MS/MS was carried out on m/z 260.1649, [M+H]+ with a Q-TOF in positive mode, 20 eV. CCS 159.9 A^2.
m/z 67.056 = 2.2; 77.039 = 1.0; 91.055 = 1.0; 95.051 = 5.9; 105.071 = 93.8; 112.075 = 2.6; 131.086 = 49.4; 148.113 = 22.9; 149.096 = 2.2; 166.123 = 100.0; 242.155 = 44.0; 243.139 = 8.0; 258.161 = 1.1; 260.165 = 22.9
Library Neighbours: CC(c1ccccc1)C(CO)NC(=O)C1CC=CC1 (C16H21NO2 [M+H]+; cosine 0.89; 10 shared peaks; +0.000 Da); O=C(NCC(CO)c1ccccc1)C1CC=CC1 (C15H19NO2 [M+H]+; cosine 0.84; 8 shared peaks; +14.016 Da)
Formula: C16H21NO2
Groups: amide, alcohol, benzene ring
Smiles: Cc1ccc(CC(CO)NC(=O)C2CC=CC2)cc1
Name: N-[1-hydroxy-3-(4-methylphenyl)propan-2-yl]cyclopent-3-ene-1-carboxamide
